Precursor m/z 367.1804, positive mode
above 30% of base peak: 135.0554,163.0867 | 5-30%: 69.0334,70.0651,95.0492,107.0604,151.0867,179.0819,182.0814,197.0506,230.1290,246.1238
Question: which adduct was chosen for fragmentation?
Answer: [M+H]+
Question: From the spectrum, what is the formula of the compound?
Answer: C17H26N4O3S
Question: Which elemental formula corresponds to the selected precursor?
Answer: C17H27N4O3S+
Question: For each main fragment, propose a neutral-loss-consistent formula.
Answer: 230.1290 C13H16N3O+; 197.0506 C9H11NO2S+; 70.0651 C4H8N+
Question: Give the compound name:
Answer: 4-(3-CYCLOPROPYL-1,2,4-OXADIAZOL-5-YL)-1-ETHYL-2,5-DIMETHYL-N-(2-METHYLPROPYL)-1H-PYRROLE-3-SULFONAMIDE
Question: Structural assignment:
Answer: C1CC1c1noc(-c2c(S(=O)(=O)NCC(C)C)c(C)n(CC)c2C)n1
Question: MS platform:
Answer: Orbitrap ID-X
Question: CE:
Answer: 60% (normalized)
